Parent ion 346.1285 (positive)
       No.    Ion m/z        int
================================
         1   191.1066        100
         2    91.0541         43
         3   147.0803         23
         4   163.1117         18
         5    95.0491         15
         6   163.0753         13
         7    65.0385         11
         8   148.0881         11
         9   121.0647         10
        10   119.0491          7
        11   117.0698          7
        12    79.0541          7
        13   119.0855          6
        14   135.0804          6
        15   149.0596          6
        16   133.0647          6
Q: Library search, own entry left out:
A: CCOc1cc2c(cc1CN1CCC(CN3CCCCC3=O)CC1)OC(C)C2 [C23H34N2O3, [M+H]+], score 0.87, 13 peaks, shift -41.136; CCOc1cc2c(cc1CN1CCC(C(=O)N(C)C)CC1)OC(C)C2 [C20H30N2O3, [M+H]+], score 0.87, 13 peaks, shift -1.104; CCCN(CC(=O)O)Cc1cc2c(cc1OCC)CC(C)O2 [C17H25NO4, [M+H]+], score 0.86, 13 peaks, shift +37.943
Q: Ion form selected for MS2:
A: [M+H]+
Q: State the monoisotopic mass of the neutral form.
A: 345.1212
Q: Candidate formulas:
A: C18H19NO6 (0.0 ppm), C10H23N3O8S (+1.8 ppm), C16H19ClF3N3 (-2.1 ppm), C11H22ClF2N5OS (+3.1 ppm), C13H19F4NO5 (+3.7 ppm); 35 CHNOPSFCl formulas within 5 ppm
Q: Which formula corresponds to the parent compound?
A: C18H19NO6
Q: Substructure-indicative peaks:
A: 91.0541 = benzyl/tropylium
Q: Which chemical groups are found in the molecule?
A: carboxylic acid; amide; benzene ring; furan
Q: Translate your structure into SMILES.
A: c1(OCC)cc2c(cc1CNC(=O)c1ccc(C(=O)O)o1)OC(C)C2
Q: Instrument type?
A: Orbitrap ID-X, MSn scans merged into one pseudo-MS2
Q: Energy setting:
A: merged NCE 20/30/40/60
